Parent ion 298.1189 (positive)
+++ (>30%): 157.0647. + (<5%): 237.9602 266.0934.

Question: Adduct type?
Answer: [M+H]+
Question: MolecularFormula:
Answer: C16H15N3O3
Question: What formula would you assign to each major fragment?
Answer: 157.0647 C11H9O+
Question: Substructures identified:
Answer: ester; amide; methoxy; benzene ring; pyrazole
Question: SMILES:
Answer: O=C(OC)c1[nH]ncc1NC(=O)c1ccc2c(c1)CCC=C2
Question: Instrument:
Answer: Orbitrap ID-X
Question: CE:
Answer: NCE 15
